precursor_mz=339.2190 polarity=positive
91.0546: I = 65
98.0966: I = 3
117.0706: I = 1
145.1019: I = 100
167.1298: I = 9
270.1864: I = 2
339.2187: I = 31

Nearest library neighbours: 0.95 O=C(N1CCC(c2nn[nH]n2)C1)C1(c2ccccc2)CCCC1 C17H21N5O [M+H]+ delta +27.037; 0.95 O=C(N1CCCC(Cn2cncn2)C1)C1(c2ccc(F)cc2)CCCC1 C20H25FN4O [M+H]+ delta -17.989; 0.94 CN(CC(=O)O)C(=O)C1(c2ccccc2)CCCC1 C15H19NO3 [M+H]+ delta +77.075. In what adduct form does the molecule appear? [M+H]+. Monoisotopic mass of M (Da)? 338.2107. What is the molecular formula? C20H26N4O. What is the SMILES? O=C(N1CCCC(Cn2cncn2)C1)C1(c2ccccc2)CCCC1. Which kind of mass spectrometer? Bruker timsTOF Pro 2. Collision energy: stepped 20/40/60 eV. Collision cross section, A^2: 181.2.
